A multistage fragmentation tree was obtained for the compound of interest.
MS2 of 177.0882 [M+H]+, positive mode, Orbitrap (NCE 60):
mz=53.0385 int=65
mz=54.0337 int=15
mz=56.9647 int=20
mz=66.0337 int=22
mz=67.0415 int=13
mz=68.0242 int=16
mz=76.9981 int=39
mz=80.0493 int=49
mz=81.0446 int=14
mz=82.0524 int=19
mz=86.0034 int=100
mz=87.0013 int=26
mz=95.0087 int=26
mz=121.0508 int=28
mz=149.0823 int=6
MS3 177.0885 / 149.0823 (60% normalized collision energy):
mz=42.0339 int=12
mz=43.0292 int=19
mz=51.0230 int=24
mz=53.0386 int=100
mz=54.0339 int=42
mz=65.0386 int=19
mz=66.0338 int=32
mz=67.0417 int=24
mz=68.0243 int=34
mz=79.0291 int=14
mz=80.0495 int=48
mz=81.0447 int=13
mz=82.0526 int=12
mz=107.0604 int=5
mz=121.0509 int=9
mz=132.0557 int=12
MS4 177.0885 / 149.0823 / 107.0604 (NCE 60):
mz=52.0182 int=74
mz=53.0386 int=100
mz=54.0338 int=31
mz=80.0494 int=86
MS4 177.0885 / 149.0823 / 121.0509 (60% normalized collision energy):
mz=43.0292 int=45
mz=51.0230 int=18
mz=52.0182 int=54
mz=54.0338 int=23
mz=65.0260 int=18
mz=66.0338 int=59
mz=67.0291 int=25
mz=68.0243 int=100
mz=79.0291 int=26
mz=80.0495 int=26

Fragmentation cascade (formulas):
C7H9N6+, minus N2 gives C7H9N4+, minus CH2N2 gives C6H7N2+
C7H9N6+, minus N2 gives C7H9N4+, minus C2H4 gives C5H5N4+
Formula: C7H8N6
Class: Organoheterocyclic compounds > Azoles > Tetrazoles
Smiles: C1Cc2[nH]nc(-c3nn[nH]n3)c2C1
